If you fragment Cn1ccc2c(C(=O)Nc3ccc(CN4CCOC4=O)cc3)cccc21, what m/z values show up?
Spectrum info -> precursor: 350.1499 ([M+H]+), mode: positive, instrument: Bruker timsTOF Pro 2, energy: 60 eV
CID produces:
77.0391;10, 103.0548;20, 117.0579;2, 128.0499;7, 130.0659;100, 132.0812;2, 158.0608;38
